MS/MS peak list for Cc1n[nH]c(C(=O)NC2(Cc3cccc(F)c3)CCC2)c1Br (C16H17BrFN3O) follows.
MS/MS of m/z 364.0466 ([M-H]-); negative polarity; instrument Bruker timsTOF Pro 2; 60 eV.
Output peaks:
{"Mz": [78.9198, 89.0410, 109.0464, 117.9296, 158.9574], "h": [100, 3, 8, 29, 18], "annotation": ["Br-", "", "C7H6F-", "", ""]}
CCS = 178.7
